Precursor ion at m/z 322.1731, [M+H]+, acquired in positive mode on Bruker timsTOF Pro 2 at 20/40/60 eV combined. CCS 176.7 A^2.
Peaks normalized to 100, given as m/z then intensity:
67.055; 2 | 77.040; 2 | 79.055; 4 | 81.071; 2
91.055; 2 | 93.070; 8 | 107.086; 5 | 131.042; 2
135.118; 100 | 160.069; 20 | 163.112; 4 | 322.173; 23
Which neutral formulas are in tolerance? C19H25ClFN (-0.4 ppm), C9H23ClF3N7 (+0.8 ppm), C17H21F2N3O (+1.7 ppm), C13H28N3O2PS (+5.7 ppm), C16H29Cl2NO (+10.0 ppm); 25 CHNOPSFCl formulas within 10 ppm
Identify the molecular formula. C17H21F2N3O
Ion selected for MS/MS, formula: C17H22F2N3O+
Functional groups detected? amide; pyrimidine
Best-matching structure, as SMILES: O=C(NCc1nccc(C(F)F)n1)C1C2CC3CC(C2)CC1C3
